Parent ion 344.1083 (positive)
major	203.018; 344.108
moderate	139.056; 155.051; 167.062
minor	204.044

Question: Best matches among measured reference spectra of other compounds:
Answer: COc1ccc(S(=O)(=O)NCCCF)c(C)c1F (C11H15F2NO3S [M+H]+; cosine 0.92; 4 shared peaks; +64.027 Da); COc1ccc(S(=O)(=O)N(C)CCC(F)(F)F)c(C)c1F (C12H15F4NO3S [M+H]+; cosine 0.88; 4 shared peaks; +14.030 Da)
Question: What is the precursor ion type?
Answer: [M+H]+
Question: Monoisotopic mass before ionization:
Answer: 343.1002
Question: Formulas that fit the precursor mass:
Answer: C14H15F6NO2 (+0.9 ppm), C14H18FN3O4S (+2.4 ppm), C25H13NO (+3.8 ppm); 76 CHNOPSFCl formulas within 10 ppm
Question: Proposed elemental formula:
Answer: C14H18FN3O4S
Question: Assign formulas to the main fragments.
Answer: 203.018 C8H8FO3S+, 139.056 C8H8FO+
Question: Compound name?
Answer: N-(5-tert-butyl-1,3,4-oxadiazol-2-yl)-3-fluoro-4-methoxy-2-methylbenzene-1-sulfonamide
Question: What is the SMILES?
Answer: S(=O)(=O)(Nc1nnc(C(C)(C)C)o1)c1ccc(OC)c(F)c1C
Question: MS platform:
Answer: Bruker timsTOF Pro 2
Question: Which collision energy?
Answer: 20 eV
